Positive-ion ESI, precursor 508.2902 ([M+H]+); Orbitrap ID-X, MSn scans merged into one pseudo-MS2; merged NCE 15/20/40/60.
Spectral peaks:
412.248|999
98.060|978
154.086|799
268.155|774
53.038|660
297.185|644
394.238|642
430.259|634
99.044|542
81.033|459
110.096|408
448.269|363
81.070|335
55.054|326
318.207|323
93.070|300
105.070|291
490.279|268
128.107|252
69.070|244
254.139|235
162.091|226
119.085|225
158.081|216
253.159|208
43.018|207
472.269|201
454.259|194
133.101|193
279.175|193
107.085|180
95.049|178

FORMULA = C27H41NO8
SMILES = CC(=O)OC(C)C=CC(=O)NC1CC(C)C(CC=C(C)C=CC2OC(C)(O)CC3(CO3)C2O)OC1C
REPORTED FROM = Burkholderia thailandensis
